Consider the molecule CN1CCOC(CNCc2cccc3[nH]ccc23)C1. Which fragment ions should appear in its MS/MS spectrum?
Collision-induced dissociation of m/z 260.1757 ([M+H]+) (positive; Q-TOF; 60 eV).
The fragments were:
77.0388:45[C6H5+] 78.0341:3[C5H4N+] 102.0468:4 103.0546:48 128.0494:6[C9H6N+] 130.0658:100[C9H8N+]
CCS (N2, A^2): 157.2
